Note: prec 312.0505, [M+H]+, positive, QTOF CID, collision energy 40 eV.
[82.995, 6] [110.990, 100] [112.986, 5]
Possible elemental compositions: C8H11ClFN5O5 (-0.2 ppm), C14H11F2NO3S (+1.5 ppm), C9H18Cl2F2NO2P (+3.8 ppm), C10H11F2NO8 (-6.6 ppm); 69 CHNOPSFCl formulas within 10 ppm
Assigned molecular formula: C14H11F2NO3S
Structure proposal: COC(=O)C(NC(=O)c1ccsc1)c1cc(F)ccc1F
